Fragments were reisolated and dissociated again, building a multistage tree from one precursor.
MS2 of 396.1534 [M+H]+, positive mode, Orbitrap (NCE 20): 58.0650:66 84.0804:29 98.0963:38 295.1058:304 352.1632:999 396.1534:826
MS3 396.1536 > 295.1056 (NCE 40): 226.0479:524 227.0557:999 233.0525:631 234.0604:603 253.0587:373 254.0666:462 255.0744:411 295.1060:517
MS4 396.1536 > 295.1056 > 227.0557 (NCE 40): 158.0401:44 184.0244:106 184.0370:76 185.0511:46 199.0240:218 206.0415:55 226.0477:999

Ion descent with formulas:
C19H21F3N3O3+ -(C4H7NO2)-> C15H14F3N2O+ -(C4H6N)-> C11H8F3NO+
- So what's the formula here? C19H20F3N3O3
- What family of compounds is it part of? Quinolines and derivatives / Quinoline carboxylic acids
- Any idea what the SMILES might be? CC1CN(c2c(F)c(F)c3c(=O)c(C(=O)O)cn(C4CC4)c3c2F)CC(C)N1
- Molecule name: Orbifloxacin
